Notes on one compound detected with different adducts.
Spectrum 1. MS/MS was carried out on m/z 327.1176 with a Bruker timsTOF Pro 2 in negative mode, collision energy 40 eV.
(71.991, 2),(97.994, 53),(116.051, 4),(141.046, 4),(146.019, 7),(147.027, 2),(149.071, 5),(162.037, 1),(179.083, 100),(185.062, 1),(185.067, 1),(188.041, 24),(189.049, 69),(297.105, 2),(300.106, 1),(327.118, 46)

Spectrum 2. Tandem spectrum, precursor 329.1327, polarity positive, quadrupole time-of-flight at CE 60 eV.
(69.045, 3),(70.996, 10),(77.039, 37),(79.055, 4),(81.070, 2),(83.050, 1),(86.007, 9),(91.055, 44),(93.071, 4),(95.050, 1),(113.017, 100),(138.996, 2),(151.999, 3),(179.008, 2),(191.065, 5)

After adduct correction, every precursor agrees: 328.1249 from 327.1176 as [M-H]-, 328.1254 from 329.1327 as [M+H]+.
Formula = C18H20N2O2S
Fragments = from the [M-H]- precursor, 189.049 C10H9N2S-, 188.041 C10H8N2S-, 97.994 C3H2N2S-
Smiles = O=C(Nc1nc(Cc2ccccc2)cs1)C1CC12CCOCC2
